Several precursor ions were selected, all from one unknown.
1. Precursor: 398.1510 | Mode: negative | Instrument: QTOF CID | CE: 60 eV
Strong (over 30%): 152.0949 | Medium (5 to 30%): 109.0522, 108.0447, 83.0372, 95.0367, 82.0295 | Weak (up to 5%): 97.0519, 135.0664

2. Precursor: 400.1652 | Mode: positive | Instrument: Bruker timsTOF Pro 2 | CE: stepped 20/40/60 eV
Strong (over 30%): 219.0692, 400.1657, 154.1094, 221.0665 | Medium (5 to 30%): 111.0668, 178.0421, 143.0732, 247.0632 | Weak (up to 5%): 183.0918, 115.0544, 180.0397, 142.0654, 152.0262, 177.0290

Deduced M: 399.1583 from 398.1510 as [M-H]-, 399.1579 from 400.1652 as [M+H]+.
Formula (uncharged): C19H22ClN7O. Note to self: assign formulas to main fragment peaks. from the [M-H]- precursor, 152.0949 C6H10N5-; 109.0522 C4H5N4-; 108.0447 C6H6NO-; 95.0367 C3H3N4-; 83.0372 C2H3N4-. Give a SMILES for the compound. Cc1nn(-c2ccc(Cl)cc2)c(C)c1CC(=O)N1CCN(c2nc[nH]n2)CC1.
